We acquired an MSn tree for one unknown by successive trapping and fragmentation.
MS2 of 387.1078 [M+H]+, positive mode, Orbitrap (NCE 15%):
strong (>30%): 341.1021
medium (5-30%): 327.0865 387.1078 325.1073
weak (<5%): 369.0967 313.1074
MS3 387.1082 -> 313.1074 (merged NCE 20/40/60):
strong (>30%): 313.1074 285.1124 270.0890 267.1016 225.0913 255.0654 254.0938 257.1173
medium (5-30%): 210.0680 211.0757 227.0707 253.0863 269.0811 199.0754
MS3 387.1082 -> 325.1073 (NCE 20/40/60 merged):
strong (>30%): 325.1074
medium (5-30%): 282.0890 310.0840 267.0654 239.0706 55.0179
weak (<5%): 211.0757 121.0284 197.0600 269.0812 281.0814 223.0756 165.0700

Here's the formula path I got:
C20H19O8+ -(C2H2O3)-> C18H17O5+
C20H19O8+ -(CH2O3)-> C19H17O5+
FORMULA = C20H18O8
CLASS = Benzene and substituted derivatives / Biphenyls and derivatives
SMILES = COc1c(C2=CC(=O)CC(OC)C(=O)O2)cc(O)c(-c2ccc(O)cc2)c1O
